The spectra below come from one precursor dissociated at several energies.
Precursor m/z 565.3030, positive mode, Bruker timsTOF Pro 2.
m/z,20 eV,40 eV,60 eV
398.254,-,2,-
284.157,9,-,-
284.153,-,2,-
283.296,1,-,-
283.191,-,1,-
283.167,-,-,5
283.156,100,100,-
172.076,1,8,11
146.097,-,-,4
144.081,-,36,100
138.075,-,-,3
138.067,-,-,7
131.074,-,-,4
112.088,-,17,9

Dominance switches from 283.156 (C16H19N4O+) to 144.081 (C10H10N+) across the collision energy range.
What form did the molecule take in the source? [2M+H]+
Determine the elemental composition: C16H18N4O
Connectivity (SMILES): CCc1cc(NC(=O)Cc2cn(C)c3ccccc23)[nH]n1
